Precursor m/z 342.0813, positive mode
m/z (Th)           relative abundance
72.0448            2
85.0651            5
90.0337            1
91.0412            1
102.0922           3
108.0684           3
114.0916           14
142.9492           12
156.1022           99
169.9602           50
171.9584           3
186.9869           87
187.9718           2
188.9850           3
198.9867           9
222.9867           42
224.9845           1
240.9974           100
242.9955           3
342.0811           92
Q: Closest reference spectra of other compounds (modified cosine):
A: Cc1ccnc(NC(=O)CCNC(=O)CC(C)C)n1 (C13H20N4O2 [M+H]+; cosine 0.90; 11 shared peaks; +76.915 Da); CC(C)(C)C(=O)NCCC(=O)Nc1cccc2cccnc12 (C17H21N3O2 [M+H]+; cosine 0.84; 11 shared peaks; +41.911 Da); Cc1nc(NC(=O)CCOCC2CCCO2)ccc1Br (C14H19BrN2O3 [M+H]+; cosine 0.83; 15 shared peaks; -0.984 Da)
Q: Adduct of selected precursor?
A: [M+H]+
Q: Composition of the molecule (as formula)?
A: C14H20BrN3O2
Q: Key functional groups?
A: amide, pyridine, aryl bromide
Q: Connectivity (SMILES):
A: Cc1nc(NC(=O)CCNC(=O)C(C)(C)C)ccc1Br
Q: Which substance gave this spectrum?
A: N-{2-[(5-bromo-6-methylpyridin-2-yl)carbamoyl]ethyl}-2,2-dimethylpropanamide
Q: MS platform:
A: Bruker timsTOF Pro 2
Q: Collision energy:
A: 20/40/60 eV combined
Q: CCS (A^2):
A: 172.6
